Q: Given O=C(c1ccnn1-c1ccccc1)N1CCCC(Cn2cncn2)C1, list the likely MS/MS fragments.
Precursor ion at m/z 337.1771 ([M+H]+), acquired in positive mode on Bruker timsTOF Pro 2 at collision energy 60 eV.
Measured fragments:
- +++ >30%: 89.039 / 116.050 / 171.056 [C10H7N2O+]
- ++ 5-30%: 77.039 [C6H5+] / 102.035 / 115.055 / 130.029 / 142.053 [C9H6N2+] / 143.060 [C9H7N2+] / 144.045 / 145.041 [C8H5N2O+] / 153.045 [C10H5N2+]
Ion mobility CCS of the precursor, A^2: 176.4
